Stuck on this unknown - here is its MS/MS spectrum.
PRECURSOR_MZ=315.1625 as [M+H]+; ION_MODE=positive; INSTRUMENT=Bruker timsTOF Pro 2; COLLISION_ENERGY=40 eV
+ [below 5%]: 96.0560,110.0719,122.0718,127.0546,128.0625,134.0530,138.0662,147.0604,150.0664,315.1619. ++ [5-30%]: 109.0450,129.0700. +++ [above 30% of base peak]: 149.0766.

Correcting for [M+H]+, the parent compound comes out at 315.1625 - 1.0073 = 314.1552 Da.
35 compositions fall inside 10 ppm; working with C17H19FN4O (+3.0 ppm; RDBE 10).
Which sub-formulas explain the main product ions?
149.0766 C10H10F+, loss of C7H10N4O
134.0530 C9H7F+, loss of C8H13N4O
129.0700 C10H9+, loss of C7H11FN4O
109.0450 C7H6F+, loss of C10H14N4O; fluorobenzyl
Proposed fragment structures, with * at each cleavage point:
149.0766 *Cc1ccc(C2CC2)cc1F
134.0530 *c1ccc(C2CC2)cc1F
129.0700 *Cc1ccc(C2CC2)cc1*
109.0450 *Cc1ccc(*)cc1F
The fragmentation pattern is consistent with O=C(NCc1ccc(C2CC2)cc1F)C1CCc2nncn2C1, formula C17H19FN4O.
